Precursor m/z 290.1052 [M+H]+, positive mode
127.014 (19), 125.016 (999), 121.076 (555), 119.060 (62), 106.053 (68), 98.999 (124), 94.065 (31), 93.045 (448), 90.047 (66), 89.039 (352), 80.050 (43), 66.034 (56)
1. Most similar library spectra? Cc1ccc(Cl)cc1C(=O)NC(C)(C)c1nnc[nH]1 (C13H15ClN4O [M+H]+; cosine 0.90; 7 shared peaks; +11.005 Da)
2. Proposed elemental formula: C15H16ClN3O
3. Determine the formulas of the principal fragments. 125.016 C7H6Cl+; 121.076 C7H9N2+; 119.060 C7H7N2+; 106.053 C6H6N2+; 93.045 C5H5N2+; 90.047 C7H6+; 89.039 C7H5+; 66.034 C4H4N+
4. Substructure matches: amide, benzene ring, aryl chloride
5. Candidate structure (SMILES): Cc1nccnc1C(C)NC(=O)Cc1ccc(Cl)cc1
6. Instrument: Bruker timsTOF Pro 2
7. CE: 60 eV
8. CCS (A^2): 169.7
